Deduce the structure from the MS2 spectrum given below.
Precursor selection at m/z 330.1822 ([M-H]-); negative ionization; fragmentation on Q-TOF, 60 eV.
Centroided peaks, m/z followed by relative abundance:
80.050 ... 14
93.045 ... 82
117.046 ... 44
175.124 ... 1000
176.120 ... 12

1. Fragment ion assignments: 175.124 C11H15N2-; 117.046 C7H5N2-; 93.045 C5H5N2-
2. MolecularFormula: C18H25N3O3
3. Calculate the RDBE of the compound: 8
4. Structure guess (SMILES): CC1(C(=O)O)CCN(C(=O)c2ccnc(N3CCCCC3C)c2)C1
